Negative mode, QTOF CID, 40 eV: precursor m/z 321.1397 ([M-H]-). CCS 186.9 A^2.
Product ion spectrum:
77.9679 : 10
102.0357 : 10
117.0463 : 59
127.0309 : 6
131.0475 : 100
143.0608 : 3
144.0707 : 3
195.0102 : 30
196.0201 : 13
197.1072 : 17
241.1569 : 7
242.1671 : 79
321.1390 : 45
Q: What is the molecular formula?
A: C15H22N4O2S
Q: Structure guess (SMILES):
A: CN(C)C1CCCC(Nc2ccc(S(N)(=O)=O)cc2C#N)C1
